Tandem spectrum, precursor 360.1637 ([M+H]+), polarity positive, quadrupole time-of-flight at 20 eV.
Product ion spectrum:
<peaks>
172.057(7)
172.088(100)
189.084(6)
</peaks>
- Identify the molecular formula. C18H19F2N5O
- Structure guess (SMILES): CC(NCc1cccnc1OCC(F)F)c1ccc(-n2cncn2)cc1
